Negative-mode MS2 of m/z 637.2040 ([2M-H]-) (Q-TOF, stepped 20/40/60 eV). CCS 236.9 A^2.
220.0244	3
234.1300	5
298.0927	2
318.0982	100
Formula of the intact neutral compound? C14H19F2NO3S
Precursor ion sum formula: C28H37F4N2O6S2-
Q: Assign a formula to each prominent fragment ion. 318.0982 C14H18F2NO3S-
SMILES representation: O=S(=O)(Cc1ccc(C(F)F)cc1)NC1CCCCC1O
